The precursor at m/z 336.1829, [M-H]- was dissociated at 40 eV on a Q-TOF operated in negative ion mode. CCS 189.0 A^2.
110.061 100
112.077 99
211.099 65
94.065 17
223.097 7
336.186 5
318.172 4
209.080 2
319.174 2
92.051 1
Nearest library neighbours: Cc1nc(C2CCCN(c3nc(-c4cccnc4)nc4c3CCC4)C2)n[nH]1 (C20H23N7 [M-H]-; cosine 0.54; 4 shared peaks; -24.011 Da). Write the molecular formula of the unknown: C19H23N5O. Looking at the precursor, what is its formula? C19H22N5O-. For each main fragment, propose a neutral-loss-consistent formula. 223.097 C13H11N4-; 211.099 C12H11N4-; 112.077 C6H10NO-; 110.061 C6H8NO-; 94.065 C6H8N-. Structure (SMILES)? NC(=O)C1(CNc2nc(-c3ccccn3)nc3c2CCC3)CCCC1.
